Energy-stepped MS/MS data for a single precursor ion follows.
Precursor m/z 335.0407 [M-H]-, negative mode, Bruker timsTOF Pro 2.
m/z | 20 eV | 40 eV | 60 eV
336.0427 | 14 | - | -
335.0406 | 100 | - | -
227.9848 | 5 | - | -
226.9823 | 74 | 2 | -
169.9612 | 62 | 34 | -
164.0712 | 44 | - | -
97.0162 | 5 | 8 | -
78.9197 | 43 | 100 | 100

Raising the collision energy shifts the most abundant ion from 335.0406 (C15H16BrN2O2-) to 78.9197 (Br-).
1. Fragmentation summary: 226.9823 C8H8BrN2O-, 169.9612 C6H5BrN-, 164.0712 C9H10NO2-, 78.9197 Br-
2. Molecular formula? C15H17BrN2O2
3. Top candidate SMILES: O=C(CC1C=CCC1)NCC(=O)Nc1ccccc1Br
